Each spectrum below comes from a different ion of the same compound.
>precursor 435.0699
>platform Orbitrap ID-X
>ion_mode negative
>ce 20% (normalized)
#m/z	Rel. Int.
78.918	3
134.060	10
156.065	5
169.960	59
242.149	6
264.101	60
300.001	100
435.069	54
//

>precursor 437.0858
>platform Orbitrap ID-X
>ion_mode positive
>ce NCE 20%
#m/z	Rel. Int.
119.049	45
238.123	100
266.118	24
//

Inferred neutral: 436.0772 from 435.0699 as [M-H]-, 436.0785 from 437.0858 as [M+H]+
{"formula": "C23H21BrN2O2", "fragments": "from the [M-H]- precursor, 300.001 C15H11BrNO-; 264.101 C17H14NO2-; 169.960 C6H5BrN-; 134.060 C8H8NO-", "smiles": "Cc1ccc(C(=O)NC(Cc2ccccc2)C(=O)Nc2ccc(Br)cc2)cc1"}
